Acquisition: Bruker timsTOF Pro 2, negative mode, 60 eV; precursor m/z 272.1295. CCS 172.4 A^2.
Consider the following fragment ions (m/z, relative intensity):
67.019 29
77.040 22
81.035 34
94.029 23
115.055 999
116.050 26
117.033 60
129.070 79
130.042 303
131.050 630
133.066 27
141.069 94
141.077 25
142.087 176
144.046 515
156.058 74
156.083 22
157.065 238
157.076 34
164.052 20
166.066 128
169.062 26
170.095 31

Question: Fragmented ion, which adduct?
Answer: [M-H]-
Question: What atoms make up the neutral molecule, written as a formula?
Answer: C16H19NO3
Question: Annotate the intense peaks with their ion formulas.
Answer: 144.046 C9H6NO-, 131.050 C9H7O-, 115.055 C9H7-
Question: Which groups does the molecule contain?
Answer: carboxylic acid, amide, benzene ring, piperidine
Question: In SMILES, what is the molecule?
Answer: C1C(C(=O)O)CCN(C(=O)C2Cc3ccccc32)C1C
